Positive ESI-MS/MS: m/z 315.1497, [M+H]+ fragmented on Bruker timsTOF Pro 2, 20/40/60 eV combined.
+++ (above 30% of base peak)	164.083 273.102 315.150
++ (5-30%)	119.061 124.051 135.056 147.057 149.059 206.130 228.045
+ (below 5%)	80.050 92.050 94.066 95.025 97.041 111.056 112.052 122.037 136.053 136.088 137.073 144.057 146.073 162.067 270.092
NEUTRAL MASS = 314.1413
PRECURSOR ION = C13H23N4O3S+
FRAGMENTS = 273.102 C10H17N4O3S+, 228.045 C8H10N3O3S+, 164.083 C8H10N3O+
NEUTRAL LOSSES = C3H6 (propene) to 273.102
FORMULA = C13H22N4O3S
RDBE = 5
GROUPS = aniline nitrogen; sulfonamide; pyrrolidine
SMILES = CCNS(=O)(=O)C1CCN(c2nccnc2OC(C)C)C1
